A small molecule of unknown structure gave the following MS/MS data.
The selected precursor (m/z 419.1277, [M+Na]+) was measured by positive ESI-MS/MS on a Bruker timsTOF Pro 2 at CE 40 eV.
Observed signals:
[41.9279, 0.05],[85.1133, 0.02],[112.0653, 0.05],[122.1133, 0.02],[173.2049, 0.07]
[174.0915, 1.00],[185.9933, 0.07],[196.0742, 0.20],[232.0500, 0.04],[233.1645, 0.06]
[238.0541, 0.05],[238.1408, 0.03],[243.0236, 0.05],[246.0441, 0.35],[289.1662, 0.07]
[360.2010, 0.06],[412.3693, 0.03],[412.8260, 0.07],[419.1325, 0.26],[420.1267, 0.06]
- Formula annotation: C21H18F2N4O2
- Structure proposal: c12ccc(C(C)NC(=O)c3ccn(-c4ccc(F)cc4F)n3)cc1CCC(=O)N2
